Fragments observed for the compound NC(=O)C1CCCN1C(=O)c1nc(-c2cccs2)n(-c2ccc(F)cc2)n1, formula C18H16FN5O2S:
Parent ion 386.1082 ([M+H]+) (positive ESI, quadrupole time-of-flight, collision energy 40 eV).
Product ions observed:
(135.0356; 5)
(272.0296; 100) C13H7FN3OS+
(290.0402; 7)
(341.0891; 3) C17H14FN4OS+
Collision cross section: 189.5
